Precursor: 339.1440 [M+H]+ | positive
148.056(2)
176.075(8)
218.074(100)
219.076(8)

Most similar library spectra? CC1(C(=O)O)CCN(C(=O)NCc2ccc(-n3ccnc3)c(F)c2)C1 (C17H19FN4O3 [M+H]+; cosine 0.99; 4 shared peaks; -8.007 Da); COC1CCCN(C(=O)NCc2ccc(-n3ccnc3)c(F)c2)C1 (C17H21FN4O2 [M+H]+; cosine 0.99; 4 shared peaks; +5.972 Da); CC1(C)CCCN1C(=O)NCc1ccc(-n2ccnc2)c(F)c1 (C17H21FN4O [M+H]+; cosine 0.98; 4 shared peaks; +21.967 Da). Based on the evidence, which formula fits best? C16H17F3N4O. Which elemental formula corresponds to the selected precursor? C16H18F3N4O+. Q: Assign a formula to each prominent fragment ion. 218.074 C11H9FN3O+; 176.075 C7H10F2N2O+. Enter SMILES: O=C(NCc1ccc(-n2ccnc2)c(F)c1)N1CCCC1C(F)F. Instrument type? Bruker timsTOF Pro 2. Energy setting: 40 eV. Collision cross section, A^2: 184.8.
